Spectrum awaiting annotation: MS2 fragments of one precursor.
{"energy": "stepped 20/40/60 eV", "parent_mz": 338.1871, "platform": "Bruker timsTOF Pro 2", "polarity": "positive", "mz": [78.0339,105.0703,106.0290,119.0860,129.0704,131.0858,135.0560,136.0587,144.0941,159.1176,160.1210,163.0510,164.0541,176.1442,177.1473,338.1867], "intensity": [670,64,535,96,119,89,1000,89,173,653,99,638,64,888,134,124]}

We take [M+H]+, so the intact neutral weighs 338.1871 - 1.0073 = 337.1798 Da.
Within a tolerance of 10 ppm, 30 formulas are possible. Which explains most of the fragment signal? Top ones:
C17H24FN3O3 -1.0 ppm, 97%
C20H23N3O2 +2.4 ppm, 97%
C13H20FN9O +6.9 ppm, 83%
C17H27N3O2S -7.6 ppm, 98%
Result: C20H23N3O2 (+2.4 ppm, RDBE 11). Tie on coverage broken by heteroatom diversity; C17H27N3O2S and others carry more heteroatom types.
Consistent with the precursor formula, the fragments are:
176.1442 C12H18N+, loss of C8H6N2O2
163.0510 C8H7N2O2+, loss of C12H17N
159.1176 C12H15+, loss of C8H9N3O2
144.0941 C11H12+, loss of C9H12N3O2
135.0560 C7H7N2O+, loss of C13H17NO
106.0290 C6H4NO+, loss of C14H20N2O
78.0339 C5H4N+, loss of C15H20N2O2
Parts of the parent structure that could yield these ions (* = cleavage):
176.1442 *N1CCCC1c1ccc(C)c(C)c1
163.0510 *C(=O)CNC(=O)c1ccccn1
159.1176 *CCCC(*)c1ccc(C)c(C)c1
144.0941 *CCC(*)c1ccc(C)c(C)c1
Formula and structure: C20H23N3O2; Cc1ccc(C2CCCN2C(=O)CNC(=O)c2ccccn2)cc1C
